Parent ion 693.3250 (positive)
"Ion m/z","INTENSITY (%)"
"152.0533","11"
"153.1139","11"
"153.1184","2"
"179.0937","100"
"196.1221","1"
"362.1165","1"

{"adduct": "[2M+H]+", "formula": "C16H22N6OS", "fragments": "179.0937 C8H11N4O+, 153.1139 C7H13N4+, 152.0533 C8H10NS+", "smiles": "CC(NC(=O)NCCc1nnc2n1CCC2)c1csc(C2CC2)n1", "instrument": "Bruker timsTOF Pro 2", "collision_energy": "60 eV", "ccs": "250.0"}
